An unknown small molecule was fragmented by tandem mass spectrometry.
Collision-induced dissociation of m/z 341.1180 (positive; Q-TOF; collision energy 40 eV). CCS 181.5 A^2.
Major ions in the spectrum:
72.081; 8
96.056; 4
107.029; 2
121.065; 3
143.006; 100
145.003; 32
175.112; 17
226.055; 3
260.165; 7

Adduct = [M+H]+
Formula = C15H18ClFN4O2
Smiles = n1(Cc2ccc(Cl)c(F)c2)nccc1NC(=O)NCC(C)(C)O
